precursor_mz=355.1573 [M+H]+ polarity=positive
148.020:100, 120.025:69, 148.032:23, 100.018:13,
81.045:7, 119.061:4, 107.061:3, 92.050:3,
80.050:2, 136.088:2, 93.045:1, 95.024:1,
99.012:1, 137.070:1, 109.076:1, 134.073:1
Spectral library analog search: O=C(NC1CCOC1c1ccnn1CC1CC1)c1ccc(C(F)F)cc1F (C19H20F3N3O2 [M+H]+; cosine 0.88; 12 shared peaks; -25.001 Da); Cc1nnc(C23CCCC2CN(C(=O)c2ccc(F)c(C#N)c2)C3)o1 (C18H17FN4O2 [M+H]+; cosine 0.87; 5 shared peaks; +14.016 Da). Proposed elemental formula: C19H19FN4O2. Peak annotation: 148.020 C8H3FNO+; 120.025 C7H3FN+; 119.061 C7H7N2+; 100.018 C7H2N+; 81.045 C4H5N2+. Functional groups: amide, nitrile, benzene ring, pyrazole, aryl fluoride. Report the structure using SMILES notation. N#Cc1cc(C(=O)NC2CCOC2c2cnn(CC3CC3)c2)ccc1F. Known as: 3-cyano-N-[(2R,3S)-2-[1-(cyclopropylmethyl)-1H-pyrazol-4-yl]oxolan-3-yl]-4-fluorobenzamide. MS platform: Bruker timsTOF Pro 2. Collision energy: 60 eV. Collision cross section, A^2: 194.9.
